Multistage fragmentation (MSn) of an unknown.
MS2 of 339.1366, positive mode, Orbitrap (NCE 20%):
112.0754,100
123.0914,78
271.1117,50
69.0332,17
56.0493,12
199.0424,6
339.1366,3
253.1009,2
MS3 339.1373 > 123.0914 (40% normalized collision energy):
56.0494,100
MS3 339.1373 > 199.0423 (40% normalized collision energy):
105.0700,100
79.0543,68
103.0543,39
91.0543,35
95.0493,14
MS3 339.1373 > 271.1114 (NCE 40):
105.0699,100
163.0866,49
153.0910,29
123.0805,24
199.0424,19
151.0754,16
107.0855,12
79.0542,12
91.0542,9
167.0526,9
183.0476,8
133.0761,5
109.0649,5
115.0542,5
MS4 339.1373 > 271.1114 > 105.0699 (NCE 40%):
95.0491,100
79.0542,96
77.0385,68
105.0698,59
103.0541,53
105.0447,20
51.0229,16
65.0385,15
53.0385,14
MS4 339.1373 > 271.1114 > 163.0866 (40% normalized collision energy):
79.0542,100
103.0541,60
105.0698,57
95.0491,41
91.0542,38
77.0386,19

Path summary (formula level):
C16H23N2O4S+ -(C9H12O4S)-> C7H11N2+
C16H23N2O4S+ -(C7H12N2O)-> C9H11O3S+
C16H23N2O4S+ -(C4H4O)-> C12H19N2O3S+ -(C4H10N2O3S)-> C8H9+
PRECURSOR_TYPE: [M+H]+
Formula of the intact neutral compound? C16H22N2O4S
Give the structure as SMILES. COc1c(C)cc(S(=O)(=O)N2CCN(C(=O)C3CC3)C2)cc1C
